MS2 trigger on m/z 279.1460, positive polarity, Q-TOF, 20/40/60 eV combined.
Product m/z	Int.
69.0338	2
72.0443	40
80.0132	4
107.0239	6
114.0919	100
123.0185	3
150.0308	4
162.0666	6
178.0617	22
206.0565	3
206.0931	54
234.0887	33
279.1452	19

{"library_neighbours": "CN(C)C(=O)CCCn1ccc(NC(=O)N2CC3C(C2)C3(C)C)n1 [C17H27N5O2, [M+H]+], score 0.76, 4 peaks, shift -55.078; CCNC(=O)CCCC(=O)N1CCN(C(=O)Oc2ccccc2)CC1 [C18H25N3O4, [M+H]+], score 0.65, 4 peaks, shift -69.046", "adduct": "[M+H]+", "neutral_mass": "278.1379", "candidate_formulas": "C13H18N4O3 (+3.0 ppm), C13H18F4N2 (-6.8 ppm), C10H22N4O3S (-9.1 ppm); 13 CHNOPSFCl formulas within 10 ppm", "formula": "C13H18N4O3", "precursor_ion": "C13H19N4O3+", "fragments": "234.0887 C11H12N3O3+; 206.0931 C10H12N3O2+; 178.0617 C8H8N3O2+; 162.0666 C8H8N3O+; 150.0308 C6H4N3O2+; 114.0919 C6H12NO+; 107.0239 C5H3N2O+; 72.0443 C3H6NO+", "smiles": "CCn1cc(C#N)c(=O)n(CCCC(=O)N(C)C)c1=O"}
